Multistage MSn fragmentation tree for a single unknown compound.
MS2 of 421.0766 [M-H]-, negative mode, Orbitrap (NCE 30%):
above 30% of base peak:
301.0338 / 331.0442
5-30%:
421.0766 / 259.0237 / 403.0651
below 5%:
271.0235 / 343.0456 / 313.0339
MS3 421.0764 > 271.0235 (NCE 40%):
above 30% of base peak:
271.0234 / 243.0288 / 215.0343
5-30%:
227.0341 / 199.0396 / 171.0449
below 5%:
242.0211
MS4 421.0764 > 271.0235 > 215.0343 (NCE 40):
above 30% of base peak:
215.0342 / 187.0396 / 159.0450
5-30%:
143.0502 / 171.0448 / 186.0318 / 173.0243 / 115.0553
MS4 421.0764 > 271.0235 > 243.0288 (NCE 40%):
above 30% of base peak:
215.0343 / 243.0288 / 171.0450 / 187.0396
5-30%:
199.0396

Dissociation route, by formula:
C19H17O11- -(C5H10O5)-> C14H7O6- -(C2O2)-> C12H7O4-
C19H17O11- -(C5H10O5)-> C14H7O6- -(CO)-> C13H7O5-
What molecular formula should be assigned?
C19H18O11
Proposed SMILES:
O=c1c2cc(O)c(O)cc2oc2cc(O)c(C3OC(CO)C(O)C(O)C3O)c(O)c12
Name:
Mangiferin
